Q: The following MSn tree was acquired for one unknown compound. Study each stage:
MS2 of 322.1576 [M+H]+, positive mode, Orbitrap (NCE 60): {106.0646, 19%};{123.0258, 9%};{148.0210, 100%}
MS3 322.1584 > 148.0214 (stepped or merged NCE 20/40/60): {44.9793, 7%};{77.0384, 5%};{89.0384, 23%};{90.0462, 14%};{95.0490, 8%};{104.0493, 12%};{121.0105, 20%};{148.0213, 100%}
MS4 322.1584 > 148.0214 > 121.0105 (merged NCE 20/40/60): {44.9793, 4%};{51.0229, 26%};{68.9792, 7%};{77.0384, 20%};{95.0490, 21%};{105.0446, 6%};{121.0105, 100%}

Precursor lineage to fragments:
C16H24N3O2S+ -(C8H18N2O2)-> C8H6NS+ -(CHN)-> C7H5S+
Q: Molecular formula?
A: C16H23N3O2S
Q: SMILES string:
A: CCCC(=O)NC(=S)Nc1ccc(CN2CCOCC2)cc1
